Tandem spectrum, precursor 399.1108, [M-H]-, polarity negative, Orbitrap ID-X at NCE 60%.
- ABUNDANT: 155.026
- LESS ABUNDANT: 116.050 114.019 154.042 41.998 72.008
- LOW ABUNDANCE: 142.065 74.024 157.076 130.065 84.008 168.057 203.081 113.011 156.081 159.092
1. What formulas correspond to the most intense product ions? 154.042 C8H9ClN-; 116.050 C8H6N-; 114.019 C4H4NO3-
2. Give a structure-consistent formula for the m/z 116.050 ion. C8H6N-
3. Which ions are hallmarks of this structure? 74.024 = glycinate; 41.998 = cyanate
4. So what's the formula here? C21H21ClN2O4
5. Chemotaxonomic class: Organic acids and derivatives > Carboxylic acids and derivatives
6. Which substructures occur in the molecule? carboxylic acid, amide, benzene ring, indole, aryl chloride
7. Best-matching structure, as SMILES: Cc1cc(OCC(=O)NC(Cc2c[nH]c3ccccc23)C(=O)O)cc(C)c1Cl
